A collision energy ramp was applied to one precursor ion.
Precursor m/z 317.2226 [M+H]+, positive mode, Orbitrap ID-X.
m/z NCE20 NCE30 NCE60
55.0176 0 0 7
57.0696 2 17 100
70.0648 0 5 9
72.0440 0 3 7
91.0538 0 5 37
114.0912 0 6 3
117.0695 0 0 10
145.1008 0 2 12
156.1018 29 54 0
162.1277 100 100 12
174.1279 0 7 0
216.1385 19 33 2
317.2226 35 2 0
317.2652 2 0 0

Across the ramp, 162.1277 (C11H16N+) is the base peak at the low end and 57.0696 (C4H9+) at the high end.
Question: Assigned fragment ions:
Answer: 216.1385 C14H18NO+, 162.1277 C11H16N+, 156.1018 C8H14NO2+, 145.1008 C11H13+, 91.0538 C7H7+, 57.0696 C4H9+
Question: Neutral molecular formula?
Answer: C19H28N2O2
Question: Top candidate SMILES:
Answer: CC(C)(C)C(=O)NCCC(=O)N1CCCC1Cc1ccccc1
